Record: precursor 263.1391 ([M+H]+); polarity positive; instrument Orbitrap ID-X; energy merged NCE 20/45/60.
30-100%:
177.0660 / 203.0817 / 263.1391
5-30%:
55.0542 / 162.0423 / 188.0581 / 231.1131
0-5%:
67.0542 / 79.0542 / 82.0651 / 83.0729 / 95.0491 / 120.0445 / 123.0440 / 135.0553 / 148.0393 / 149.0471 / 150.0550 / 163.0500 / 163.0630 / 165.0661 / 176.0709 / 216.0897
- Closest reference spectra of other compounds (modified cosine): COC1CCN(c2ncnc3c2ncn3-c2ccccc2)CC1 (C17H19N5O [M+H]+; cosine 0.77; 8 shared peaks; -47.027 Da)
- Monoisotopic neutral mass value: 262.1317
- Candidate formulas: C14H18N2O3 (+0.3 ppm), C12H20F2N2S (+1.1 ppm), C9H19ClN6O (+3.6 ppm), C11H19FN2O4 (-4.1 ppm); 6 CHNOPSFCl formulas within 5 ppm
- Formula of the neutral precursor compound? C14H18N2O3
- Sum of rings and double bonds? 7
- Can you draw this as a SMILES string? c1(OC)ccc2oc(N3CCC(OC)CC3)nc2c1
- Can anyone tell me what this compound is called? 5-methoxy-2-(4-methoxypiperidin-1-yl)-1,3-benzoxazole
